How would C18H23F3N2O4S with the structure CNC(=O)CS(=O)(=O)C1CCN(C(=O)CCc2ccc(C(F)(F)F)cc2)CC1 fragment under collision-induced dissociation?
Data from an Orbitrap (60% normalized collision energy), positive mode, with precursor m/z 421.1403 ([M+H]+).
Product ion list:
mz, RelativeIntensity, assignment
55.054, 16, C4H7+
56.049, 24, C3H6N+
67.054, 3, C5H7+
74.060, 5, C3H8NO+
82.065, 3, C5H8N+
84.081, 100, C5H10N+
133.045, 9, C9H6F+
153.051, 19, C9H7F2+
173.057, 21, C9H8F3+
190.053, 3, C7H12NO3S+
221.096, 3, 
